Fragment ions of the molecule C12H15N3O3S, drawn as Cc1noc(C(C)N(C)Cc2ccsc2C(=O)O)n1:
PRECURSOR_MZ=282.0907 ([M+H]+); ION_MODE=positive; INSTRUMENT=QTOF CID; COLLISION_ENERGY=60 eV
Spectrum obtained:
82.9956,4 = C4H3S+ / 85.0112,100 = C4H5S+ / 97.0113,12 = C5H5S+ / 110.9902,4 = C5H3OS+ / 113.0062,12 = C5H5OS+ / 138.9852,23 = C6H3O2S+ / 141.0009,86 = C6H5O2S+
Collision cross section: 160.1
